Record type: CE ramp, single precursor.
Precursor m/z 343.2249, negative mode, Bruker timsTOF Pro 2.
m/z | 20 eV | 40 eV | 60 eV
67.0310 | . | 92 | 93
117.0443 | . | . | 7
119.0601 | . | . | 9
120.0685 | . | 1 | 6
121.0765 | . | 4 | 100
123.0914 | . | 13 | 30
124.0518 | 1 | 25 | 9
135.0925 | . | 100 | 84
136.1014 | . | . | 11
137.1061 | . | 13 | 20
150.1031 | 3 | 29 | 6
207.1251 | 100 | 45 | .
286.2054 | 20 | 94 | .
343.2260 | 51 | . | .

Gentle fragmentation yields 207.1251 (C10H15N4O-) as the main ion, while stronger fragmentation makes 121.0765 (C7H9N2-) the main ion.
{"adduct": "[M-H]-", "fragments": "286.2054 C16H24N5-, 207.1251 C10H15N4O-, 150.1031 C8H12N3-, 137.1061 C8H13N2-, 136.1014 C8H12N2-, 135.0925 C8H11N2-, 124.0518 C5H6N3O-, 123.0914 C7H11N2-", "formula": "C18H28N6O", "smiles": "c1cc(C(=O)NC)nn1C1CCCN(Cc2c[nH]nc2C(C)(C)C)C1"}
